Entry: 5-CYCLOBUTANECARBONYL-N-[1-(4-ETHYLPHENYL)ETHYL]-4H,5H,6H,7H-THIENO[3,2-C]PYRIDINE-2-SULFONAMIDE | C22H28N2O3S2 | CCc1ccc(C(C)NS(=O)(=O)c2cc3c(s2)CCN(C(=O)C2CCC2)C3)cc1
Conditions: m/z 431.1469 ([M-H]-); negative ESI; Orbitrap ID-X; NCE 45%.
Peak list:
**STRONG [> 30 %]** 63.962 146.097 220.079
**MEDIUM [5–30 %]** 109.011 234.083 284.041 403.115 431.146
